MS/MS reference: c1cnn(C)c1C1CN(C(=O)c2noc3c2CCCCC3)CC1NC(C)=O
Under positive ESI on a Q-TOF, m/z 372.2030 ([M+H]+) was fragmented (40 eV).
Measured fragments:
strong [>30%] | 164.071 [C9H10NO2+] / 150.103 [C8H12N3+] / 133.077 [C8H9N2+] / 109.077 [C6H9N2+]
medium [5-30%] | 330.193 [C17H24N5O2+] / 313.167 [C17H21N4O2+] / 222.124 [C11H16N3O2+] / 204.114 [C11H14N3O+] / 176.083 [C9H10N3O+] / 138.098 / 136.076 [C8H10NO+] / 121.077 [C7H9N2+]
